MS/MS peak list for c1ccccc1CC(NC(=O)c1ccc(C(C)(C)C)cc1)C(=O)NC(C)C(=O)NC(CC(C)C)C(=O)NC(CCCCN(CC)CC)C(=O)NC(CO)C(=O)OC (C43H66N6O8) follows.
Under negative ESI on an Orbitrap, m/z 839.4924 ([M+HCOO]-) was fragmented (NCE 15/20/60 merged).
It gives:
high: [129.103, 176.107, 240.171, 763.476, 793.486]
mid: [84.009, 113.011, 146.061, 165.103, 180.114, 200.140, 312.170]
